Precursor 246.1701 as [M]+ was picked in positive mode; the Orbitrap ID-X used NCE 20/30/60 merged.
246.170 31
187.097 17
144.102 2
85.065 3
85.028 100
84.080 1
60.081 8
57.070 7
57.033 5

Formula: C12H24NO4+
Fragments: 187.097 C9H15O4+, 85.028 C4H5O2+, 60.081 C3H10N+
Class: Organonitrogen compounds / Quaternary ammonium salts
Name: isovaleryl-l-carnitine
Smiles: CC(C)CC(=O)OC(CC(=O)O)C[N+](C)(C)C
Reported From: Panax ginseng
